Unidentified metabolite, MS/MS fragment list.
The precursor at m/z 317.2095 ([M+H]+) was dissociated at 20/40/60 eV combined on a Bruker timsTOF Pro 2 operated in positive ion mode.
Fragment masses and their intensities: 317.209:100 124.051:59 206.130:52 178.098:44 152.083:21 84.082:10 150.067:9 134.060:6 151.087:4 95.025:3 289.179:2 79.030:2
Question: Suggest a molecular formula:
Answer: C16H24N6O
Question: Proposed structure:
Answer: CCOc1cc(N2CCC(n3cc(N(C)C)cn3)CC2)ncn1
